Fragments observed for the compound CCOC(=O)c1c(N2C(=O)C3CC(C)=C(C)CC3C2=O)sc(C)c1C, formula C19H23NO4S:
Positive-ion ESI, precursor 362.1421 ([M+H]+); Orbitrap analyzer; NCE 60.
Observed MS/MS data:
79.054 10 C6H7+
91.054 14 C7H7+
93.070 3 C7H9+
99.026 3
105.070 13 C8H9+
107.085 100 C8H11+
109.065 6 C7H9O+
123.080 4 C8H11O+
126.037 15 C6H8NS+
133.065 21 C9H9O+
135.080 14 C9H11O+
152.016 8 C7H6NOS+
154.032 37 C7H8NOS+
180.011 96 C8H6NO2S+
182.027 18 C8H8NO2S+
234.022 15 C11H8NO3S+
